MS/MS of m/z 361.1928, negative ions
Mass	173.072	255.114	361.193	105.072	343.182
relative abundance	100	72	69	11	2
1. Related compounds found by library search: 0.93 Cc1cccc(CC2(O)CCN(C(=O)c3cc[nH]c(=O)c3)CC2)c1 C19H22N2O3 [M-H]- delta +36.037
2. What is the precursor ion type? [M-H]-
3. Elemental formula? C23H26N2O2
4. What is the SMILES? [nH]1c(C(=O)N2CCC(O)(Cc3cccc(C)c3)CC2)cc2ccc(C)cc12
5. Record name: 1-(6-methyl-1H-indole-2-carbonyl)-4-[(3-methylphenyl)methyl]piperidin-4-ol
6. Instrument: Bruker timsTOF Pro 2
7. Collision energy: 20 eV
8. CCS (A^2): 197.9
